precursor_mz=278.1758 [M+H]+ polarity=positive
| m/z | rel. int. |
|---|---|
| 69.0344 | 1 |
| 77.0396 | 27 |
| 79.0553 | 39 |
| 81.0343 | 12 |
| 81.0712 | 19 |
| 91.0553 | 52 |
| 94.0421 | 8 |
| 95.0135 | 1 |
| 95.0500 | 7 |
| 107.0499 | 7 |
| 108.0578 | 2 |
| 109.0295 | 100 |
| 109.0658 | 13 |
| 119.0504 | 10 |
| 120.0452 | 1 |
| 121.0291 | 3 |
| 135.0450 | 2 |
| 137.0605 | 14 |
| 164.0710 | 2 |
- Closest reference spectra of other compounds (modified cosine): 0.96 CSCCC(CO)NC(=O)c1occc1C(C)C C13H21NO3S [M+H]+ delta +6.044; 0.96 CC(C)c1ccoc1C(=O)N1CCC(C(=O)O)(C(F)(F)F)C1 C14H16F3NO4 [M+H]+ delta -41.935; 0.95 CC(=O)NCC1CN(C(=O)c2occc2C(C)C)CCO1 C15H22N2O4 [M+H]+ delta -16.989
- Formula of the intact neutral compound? C16H23NO3
- What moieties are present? amide; morpholine; furan
- Assigned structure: C1CN(C(=O)c2occc2C(C)C)C(CC2CC2)CO1
- Which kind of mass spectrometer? Bruker timsTOF Pro 2
- Energy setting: 60 eV
- Collision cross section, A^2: 164.0
